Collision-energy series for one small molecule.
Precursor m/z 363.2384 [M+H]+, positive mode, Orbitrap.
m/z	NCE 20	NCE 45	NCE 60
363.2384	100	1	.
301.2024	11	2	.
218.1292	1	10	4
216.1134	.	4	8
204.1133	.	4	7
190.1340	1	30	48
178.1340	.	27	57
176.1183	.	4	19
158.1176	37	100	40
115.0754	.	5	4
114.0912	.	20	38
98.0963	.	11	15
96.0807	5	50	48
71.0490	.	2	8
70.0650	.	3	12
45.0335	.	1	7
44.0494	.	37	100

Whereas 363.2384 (C19H31N4O3+) is the most intense fragment under gentle conditions, 44.0494 (C2H6N+) prevails under harsh ones.
- What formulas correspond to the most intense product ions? 301.2024 C17H25N4O+; 190.1340 C11H16N3+; 178.1340 C10H16N3+; 176.1183 C10H14N3+; 158.1176 C8H16NO2+; 114.0912 C6H12NO+; 98.0963 C6H12N+; 96.0807 C6H10N+
- Predicted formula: C19H30N4O3
- Annotated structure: O=C(CN1CCC(OCCO)CC1)Nc1ccc(N2CCCCC2)nc1
